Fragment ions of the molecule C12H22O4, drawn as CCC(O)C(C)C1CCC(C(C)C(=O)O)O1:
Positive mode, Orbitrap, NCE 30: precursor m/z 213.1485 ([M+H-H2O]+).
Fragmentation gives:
strong (>30%): 71.0853 [C5H11+]
medium (5-30%): 41.0386 [C3H5+] 43.0542 [C3H7+] 69.0697 [C5H9+] 93.0697 [C7H9+] 95.0854 [C7H11+] 121.1011 [C9H13+] 139.1117 [C9H15O+]
